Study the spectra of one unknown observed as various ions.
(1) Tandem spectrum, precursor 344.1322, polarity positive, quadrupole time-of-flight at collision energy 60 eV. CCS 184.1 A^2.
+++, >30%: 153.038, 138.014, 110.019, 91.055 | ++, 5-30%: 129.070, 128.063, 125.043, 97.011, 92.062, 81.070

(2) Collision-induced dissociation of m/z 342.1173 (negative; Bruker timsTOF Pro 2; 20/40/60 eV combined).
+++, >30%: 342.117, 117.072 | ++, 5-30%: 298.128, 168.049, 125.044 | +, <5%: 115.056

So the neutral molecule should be 343.1249 from 344.1322 as [M+H]+; 343.1246 from 342.1173 as [M-H]-.
Question: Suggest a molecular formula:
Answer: C19H21NO3S
Question: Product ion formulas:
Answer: from the [M+H]+ precursor, 153.038 C8H9OS+; 138.014 C7H6OS+; 110.019 C6H6S+; 92.062 C7H8+; 91.055 C7H7+
Question: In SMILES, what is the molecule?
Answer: c1c(C(=O)N2CC(C(=O)O)C(c3ccccc3)C2)sc(CC)c1C
Question: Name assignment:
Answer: rac-(3R,4R)-1-(5-ethyl-4-methylthiophene-2-carbonyl)-4-phenylpyrrolidine-3-carboxylic acid
